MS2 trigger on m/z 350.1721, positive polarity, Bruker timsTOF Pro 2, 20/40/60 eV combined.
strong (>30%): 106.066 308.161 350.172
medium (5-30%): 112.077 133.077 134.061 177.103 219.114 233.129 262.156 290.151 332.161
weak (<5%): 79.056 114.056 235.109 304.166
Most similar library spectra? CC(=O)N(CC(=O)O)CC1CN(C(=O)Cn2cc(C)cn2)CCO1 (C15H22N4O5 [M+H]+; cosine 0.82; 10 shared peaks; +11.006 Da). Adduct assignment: [M+H]+. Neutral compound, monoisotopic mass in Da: 349.1638. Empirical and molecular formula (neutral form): C17H23N3O5. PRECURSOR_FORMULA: C17H24N3O5+. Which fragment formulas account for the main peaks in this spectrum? 308.161 C15H22N3O4+; 262.156 C14H20N3O2+; 219.114 C12H15N2O2+; 177.103 C10H13N2O+; 106.066 C7H8N+. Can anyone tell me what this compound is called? 2-(N-{[4-(4-ethylpyridine-2-carbonyl)morpholin-2-yl]methyl}acetamido)acetic acid. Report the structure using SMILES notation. CCc1ccnc(C(=O)N2CCOC(CN(CC(=O)O)C(C)=O)C2)c1.
